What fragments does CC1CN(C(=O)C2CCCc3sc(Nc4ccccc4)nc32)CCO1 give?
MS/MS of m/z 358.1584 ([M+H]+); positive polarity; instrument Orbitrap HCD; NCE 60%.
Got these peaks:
{"data": [[65.038,5,"C5H5+"],[67.054,10,"C5H7+"],[82.065,2,"C5H8N+"],[92.049,5,"C6H6N+"],[94.065,24,"C6H8N+"],[95.049,5,"C6H7O+"],[99.026,14],[102.091,9,"C5H12NO+"],[111.026,27],[119.060,8],[121.076,4],[126.037,42,"C6H8NS+"],[136.021,9,"C7H6NS+"],[227.064,4,"C13H11N2S+"],[229.080,100,"C13H13N2S+"],[257.074,5,"C14H13N2OS+"]]}
